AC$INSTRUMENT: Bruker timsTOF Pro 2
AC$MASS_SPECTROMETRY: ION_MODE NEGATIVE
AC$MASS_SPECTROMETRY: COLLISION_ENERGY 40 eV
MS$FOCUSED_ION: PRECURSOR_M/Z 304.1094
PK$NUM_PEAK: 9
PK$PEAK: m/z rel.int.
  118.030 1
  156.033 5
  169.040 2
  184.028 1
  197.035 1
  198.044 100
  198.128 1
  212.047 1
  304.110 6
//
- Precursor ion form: [M-H]-
- Possible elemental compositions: C11H20F4NO2P (-0.3 ppm), C18H15N3O2 (+0.8 ppm), C12H20ClF4NO (-0.9 ppm), C13H16ClN7 (+3.6 ppm), C7H18ClF2N7O2 (-3.9 ppm); 38 CHNOPSFCl formulas within 10 ppm
- Suggest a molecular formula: C18H15N3O2
- Proposed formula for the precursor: C18H14N3O2-
- What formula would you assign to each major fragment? 198.044 C11H6N2O2-, 156.033 C9H4N2O-
- Elucidated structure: CN(Cc1nc2c(oc3ccccc32)c(=O)[nH]1)c1ccccc1
- Proposed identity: 4-{[methyl(phenyl)amino]methyl}-8-oxa-3,5-diazatricyclo[7.4.0.0,2,7]trideca-1(9),2(7),3,10,12-pentaen-6-one
